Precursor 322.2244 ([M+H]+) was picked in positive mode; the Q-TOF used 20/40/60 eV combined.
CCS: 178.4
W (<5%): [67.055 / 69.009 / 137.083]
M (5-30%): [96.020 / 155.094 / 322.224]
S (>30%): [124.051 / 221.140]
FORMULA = C16H27N5O2
SMILES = CCn1ncc(C(=O)N(C)C2CCCC2N2CCC(OC)C2)n1
